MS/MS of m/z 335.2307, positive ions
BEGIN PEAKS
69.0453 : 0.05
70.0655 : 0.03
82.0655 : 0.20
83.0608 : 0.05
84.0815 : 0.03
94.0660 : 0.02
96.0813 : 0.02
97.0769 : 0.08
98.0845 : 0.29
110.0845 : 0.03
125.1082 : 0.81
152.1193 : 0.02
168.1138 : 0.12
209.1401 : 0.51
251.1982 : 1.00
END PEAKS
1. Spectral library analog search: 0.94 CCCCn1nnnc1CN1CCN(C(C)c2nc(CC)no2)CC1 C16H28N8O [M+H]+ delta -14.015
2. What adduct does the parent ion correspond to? [M+H]+
3. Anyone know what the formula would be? C15H26N8O
4. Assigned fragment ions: 251.1982 C12H23N6+; 209.1401 C10H17N4O+; 125.1082 C7H13N2+; 98.0845 C5H10N2+; 82.0655 C5H8N+
5. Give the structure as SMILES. CCCCn1nnnc1CN1CCN(C(C)c2nc(C)no2)CC1
6. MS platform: Bruker timsTOF Pro 2
7. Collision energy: stepped 20/40/60 eV
8. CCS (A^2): 182.4
